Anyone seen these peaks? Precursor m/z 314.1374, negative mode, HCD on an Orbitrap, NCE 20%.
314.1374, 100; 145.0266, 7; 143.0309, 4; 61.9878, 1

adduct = [M-H]-
neutral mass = 315.1446
candidate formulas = C11H26NO7P (0.0 ppm), C16H20F3NO2 (+0.2 ppm), C8H23Cl2N9 (-2.1 ppm), C11H21ClF3N5 (+2.9 ppm), C19H19F2NO (+3.8 ppm); 18 CHNOPSFCl formulas within 5 ppm
formula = C16H20F3NO2
groups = amide, benzene ring, aryl fluoride
smiles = CC(C)(NC(=O)c1ccc(C(F)F)c(F)c1)C1CCOCC1
